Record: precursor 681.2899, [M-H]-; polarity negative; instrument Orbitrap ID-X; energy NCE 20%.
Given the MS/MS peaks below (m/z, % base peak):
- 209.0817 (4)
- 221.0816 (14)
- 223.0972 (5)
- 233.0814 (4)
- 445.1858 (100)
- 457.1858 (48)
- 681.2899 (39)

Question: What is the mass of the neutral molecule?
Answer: 682.2989
Question: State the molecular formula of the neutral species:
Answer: C37H46O12
Question: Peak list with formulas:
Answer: 457.1858 C25H29O8-, 445.1858 C24H29O8-, 233.0814 C13H13O4-, 223.0972 C12H15O4-, 221.0816 C12H13O4-, 209.0817 C11H13O4-
Question: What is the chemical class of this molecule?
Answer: Phenylpropanoids and polyketides > Diarylheptanoids > Linear diarylheptanoids
Question: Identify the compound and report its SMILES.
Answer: CCCC(=O)c1c(O)c(Cc2c(O)c(Cc3c(O)c(C)c(OC)c(C(=O)CCC)c3O)c(O)c(C(=O)C(C)CC)c2O)c(O)c(C)c1OC
Question: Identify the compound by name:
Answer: Agrimol B
